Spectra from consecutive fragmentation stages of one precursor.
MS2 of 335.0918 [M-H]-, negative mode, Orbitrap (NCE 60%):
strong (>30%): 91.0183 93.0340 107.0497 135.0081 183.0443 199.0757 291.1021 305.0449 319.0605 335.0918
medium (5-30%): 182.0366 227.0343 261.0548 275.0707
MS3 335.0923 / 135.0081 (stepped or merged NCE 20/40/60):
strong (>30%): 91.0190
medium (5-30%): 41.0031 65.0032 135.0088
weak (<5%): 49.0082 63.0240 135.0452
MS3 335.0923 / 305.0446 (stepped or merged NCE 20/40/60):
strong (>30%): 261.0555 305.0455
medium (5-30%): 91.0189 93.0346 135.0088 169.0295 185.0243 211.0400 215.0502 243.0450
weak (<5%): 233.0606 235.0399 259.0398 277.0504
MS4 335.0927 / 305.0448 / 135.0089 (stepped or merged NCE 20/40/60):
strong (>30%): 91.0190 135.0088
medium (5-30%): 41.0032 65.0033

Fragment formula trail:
C20H15O5-, minus C2H6 gives C18H9O5-
Question: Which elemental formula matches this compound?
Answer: C20H16O5
Question: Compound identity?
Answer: Glabrone
Question: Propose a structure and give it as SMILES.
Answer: O1c2ccc(-c3coc4cc(O)ccc4c3=O)c(O)c2C=CC1(C)C
Question: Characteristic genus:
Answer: Glycyrrhiza
